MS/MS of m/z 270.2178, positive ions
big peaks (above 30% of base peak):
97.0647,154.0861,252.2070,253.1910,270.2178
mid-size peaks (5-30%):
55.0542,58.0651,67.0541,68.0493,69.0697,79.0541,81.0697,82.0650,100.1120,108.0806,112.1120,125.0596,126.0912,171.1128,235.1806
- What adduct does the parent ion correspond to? [M+H]+
- Chemical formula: C14H27N3O2
- What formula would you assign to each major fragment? 253.1910 C14H25N2O2+; 252.2070 C14H26N3O+; 154.0861 C8H12NO2+; 126.0912 C7H12NO+; 97.0647 C6H9O+
- Substructures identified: amide; primary amine; secondary amine; pyrrolidine
- SMILES: CCC(N)(CC)CNC(=O)C12CNCC1CCOC2
- MS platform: Orbitrap ID-X, MSn scans merged into one pseudo-MS2
- Energy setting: stepped or merged NCE 20/30/40/60
